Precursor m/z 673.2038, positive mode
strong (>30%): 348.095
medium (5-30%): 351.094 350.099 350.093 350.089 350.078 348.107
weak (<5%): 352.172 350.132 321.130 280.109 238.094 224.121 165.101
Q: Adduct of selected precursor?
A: [2M+Na]+
Q: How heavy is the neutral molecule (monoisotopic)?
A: 325.1081
Q: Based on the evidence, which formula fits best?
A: C16H20ClNO4
Q: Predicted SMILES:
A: O=C(O)CCCCC(=O)N1CCC(Oc2cccc(Cl)c2)C1
Q: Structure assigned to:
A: 6-[3-(3-chlorophenoxy)pyrrolidin-1-yl]-6-oxohexanoic acid
Q: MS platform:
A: Bruker timsTOF Pro 2
Q: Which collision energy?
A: stepped 20/40/60 eV
Q: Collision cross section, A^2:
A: 242.7
